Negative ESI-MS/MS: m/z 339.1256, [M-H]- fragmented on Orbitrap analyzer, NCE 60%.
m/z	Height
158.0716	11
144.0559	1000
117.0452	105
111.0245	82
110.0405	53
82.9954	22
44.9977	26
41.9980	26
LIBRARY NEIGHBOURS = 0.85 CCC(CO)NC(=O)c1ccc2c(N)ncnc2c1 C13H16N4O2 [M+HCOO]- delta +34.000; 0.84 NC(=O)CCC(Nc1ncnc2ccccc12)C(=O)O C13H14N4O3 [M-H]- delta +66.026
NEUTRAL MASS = 340.1336
CANDIDATE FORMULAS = C13H17F5N4O (+1.8 ppm), C18H17FN4O2 (-2.0 ppm), C11H14F2N10O (+2.5 ppm), C11H22F5N2O2P (-3.0 ppm), C13H20F4N4S (-4.7 ppm); 32 CHNOPSFCl formulas within 5 ppm
FORMULA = C18H17FN4O2
DIAGNOSTIC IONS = 41.9980 = cyanate
GROUPS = amide; benzene ring; pyridine; pyrazole; aryl fluoride
SMILES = c1cnccc1-c1cnn(CCNC(=O)COc2ccc(F)cc2)c1
NAME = 2-(4-fluorophenoxy)-N-{2-[4-(pyridin-4-yl)-1H-pyrazol-1-yl]ethyl}acetamide
